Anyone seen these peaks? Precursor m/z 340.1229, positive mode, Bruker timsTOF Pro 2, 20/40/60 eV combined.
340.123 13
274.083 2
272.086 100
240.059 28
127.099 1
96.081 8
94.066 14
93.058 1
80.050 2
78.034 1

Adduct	[M+H]+
Neutral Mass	339.1150
Candidate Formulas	C16H19ClFN3O2 (+1.9 ppm), C13H17N5O6 (-6.7 ppm), C13H23ClFN3O2S (-8.1 ppm); 64 CHNOPSFCl formulas within 10 ppm
Formula	C16H19ClFN3O2
Smiles	COC1CC(c2ncc[nH]2)N(CCOc2ccc(F)cc2Cl)C1
Name	2-[(4R)-1-[2-(2-chloro-4-fluorophenoxy)ethyl]-4-methoxypyrrolidin-2-yl]-1H-imidazole
